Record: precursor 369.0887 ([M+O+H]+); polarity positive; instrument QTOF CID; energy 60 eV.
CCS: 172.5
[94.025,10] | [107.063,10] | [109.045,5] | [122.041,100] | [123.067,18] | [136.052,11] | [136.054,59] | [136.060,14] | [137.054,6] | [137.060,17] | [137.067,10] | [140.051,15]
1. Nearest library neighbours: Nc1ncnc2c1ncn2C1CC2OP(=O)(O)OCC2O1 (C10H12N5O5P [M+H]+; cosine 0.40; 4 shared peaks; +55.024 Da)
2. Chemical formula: C14H16F4N2O2S
3. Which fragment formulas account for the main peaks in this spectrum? 136.054 C8H7FN+; 122.041 C7H5FN+; 109.045 C7H6F+
4. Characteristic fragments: 109.045 = fluorobenzyl
5. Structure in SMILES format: O=S(=O)(c1cc(F)ccc1NCCN1CC=CCC1)C(F)(F)F
